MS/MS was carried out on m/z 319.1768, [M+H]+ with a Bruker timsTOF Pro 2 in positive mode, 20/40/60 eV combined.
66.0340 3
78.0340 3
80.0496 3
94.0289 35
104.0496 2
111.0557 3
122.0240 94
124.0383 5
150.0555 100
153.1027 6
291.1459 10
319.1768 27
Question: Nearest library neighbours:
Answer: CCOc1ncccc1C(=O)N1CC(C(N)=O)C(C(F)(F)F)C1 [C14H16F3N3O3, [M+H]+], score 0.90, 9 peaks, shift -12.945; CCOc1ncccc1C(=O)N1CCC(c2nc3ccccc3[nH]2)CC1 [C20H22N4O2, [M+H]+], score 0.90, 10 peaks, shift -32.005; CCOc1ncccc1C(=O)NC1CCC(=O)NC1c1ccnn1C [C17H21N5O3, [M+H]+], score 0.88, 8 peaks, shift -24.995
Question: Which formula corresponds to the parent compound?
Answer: C16H22N4O3
Question: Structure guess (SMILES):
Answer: c1(OCC)ncccc1C(=O)NCCCc1nc(C(C)C)no1
